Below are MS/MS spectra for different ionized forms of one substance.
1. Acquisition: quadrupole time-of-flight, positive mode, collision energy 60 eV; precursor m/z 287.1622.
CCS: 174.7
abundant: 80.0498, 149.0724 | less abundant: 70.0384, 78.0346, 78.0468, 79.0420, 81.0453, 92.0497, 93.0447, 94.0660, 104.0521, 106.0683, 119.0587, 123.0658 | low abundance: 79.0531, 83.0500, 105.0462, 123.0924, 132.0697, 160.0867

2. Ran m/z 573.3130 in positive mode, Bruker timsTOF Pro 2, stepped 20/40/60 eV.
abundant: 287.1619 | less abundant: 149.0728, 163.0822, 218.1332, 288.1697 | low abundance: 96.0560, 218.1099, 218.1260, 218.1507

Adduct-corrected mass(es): 286.1549 from 287.1622 as [M+H]+; 286.1529 from 573.3130 as [2M+H]+.
Which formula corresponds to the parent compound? C14H18N6O
What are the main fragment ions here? from the [M+H]+ precursor, 149.0724 C8H9N2O+, 104.0521 C7H6N+, 92.0497 C6H6N+, 81.0453 C4H5N2+, 80.0498 C5H6N+
SMILES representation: CC1c2nncn2CCN1C(=O)c1cc(C2CC2)nn1C
